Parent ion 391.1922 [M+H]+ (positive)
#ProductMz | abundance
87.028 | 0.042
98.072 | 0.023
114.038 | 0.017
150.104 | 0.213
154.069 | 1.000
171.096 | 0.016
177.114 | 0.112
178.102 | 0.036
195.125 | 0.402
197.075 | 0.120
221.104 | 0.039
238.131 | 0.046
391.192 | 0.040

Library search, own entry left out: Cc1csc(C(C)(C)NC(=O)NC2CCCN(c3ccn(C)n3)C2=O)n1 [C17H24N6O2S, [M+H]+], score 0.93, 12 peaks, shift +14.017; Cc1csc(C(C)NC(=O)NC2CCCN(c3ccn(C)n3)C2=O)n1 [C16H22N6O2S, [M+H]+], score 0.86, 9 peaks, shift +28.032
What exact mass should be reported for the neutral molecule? 390.1838
Identify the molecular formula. C18H26N6O2S
Product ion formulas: 195.125 C9H15N4O+; 154.069 C8H12NS+; 150.104 C8H12N3+
IHD? 9
Predicted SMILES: Cc1nc(C(C)(C)NC(=O)NC2CCCN(c3ccn(C)n3)C2=O)sc1C
Instrument: Bruker timsTOF Pro 2
CE: 20/40/60 eV combined
Collision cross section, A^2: 197.3
